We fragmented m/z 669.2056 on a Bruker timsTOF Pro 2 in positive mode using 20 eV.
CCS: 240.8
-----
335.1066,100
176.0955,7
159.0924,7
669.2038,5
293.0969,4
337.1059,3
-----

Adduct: [2M+H]+
Neutral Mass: 334.0987
Formula: C16H18N2O4S
Smiles: Cc1cc(S(=O)(=O)N2c3ccccc3NC(=O)CC2C)c(C)o1
Name: 5-[(2,5-dimethylfuran-3-yl)sulfonyl]-4-methyl-2,3,4,5-tetrahydro-1H-1,5-benzodiazepin-2-one
